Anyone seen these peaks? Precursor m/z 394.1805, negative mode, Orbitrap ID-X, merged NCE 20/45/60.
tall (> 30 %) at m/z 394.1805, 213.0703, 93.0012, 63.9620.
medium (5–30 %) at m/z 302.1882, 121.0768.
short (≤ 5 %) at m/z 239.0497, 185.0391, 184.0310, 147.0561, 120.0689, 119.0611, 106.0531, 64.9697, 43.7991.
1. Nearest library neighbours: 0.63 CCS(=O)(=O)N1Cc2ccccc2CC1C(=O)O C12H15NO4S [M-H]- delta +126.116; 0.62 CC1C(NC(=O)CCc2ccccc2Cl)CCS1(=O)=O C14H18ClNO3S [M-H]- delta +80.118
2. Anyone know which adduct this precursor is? [M-H]-
3. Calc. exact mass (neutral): 395.1879
4. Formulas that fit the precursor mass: C19H29N3O4S (-0.3 ppm), C16H27F2N3O6 (+2.5 ppm), C21H31Cl2N3 (-4.4 ppm); 42 CHNOPSFCl formulas within 5 ppm
5. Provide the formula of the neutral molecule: C19H29N3O4S
6. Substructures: methoxy; aniline nitrogen; sulfonamide; urea; benzene ring
7. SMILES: CCS(=O)(=O)Nc1ccc(NC(=O)NC2C(C)C(OC)C23CCC3)cc1C
